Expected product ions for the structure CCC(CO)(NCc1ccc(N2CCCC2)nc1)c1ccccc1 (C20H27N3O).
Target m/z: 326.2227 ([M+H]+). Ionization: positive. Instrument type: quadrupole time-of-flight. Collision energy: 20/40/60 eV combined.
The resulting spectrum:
strong (>30%): 326.2235 162.1157 161.1083
medium (5-30%): 176.1189 149.1056 134.0848 133.0770
